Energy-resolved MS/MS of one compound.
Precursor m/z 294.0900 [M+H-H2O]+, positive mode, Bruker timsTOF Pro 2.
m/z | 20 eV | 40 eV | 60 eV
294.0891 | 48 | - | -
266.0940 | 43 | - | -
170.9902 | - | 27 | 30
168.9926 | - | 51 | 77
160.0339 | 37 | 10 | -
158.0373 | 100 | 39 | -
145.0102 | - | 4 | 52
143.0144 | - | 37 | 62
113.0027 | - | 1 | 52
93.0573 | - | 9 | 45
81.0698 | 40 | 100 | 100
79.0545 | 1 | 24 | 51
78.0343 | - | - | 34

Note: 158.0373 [C7H9ClNO+] is the top peak at low CE, replaced by 81.0698 [C6H9+] once the energy is high.
Question: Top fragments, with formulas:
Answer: 266.0940 C14H17ClNO2+, 158.0373 C7H9ClNO+, 143.0144 C9H3O2+, 93.0573 C6H7N+, 81.0698 C6H9+, 79.0545 C6H7+
Question: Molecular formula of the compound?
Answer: C15H18ClNO4
Question: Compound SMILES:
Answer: COc1ccc(Cl)cc1NC(=O)CC1(C(=O)O)CCCC1
